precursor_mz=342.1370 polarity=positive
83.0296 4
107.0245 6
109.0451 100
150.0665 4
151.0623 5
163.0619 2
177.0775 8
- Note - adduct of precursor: [M+H]+
- What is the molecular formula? C17H16FN5O2
- Structure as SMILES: Cc1noc2ncnc(NC3CCN(Cc4ccc(F)cc4)C3=O)c12
- Instrument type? Bruker timsTOF Pro 2
- Energy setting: 40 eV
- Collision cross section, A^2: 180.9
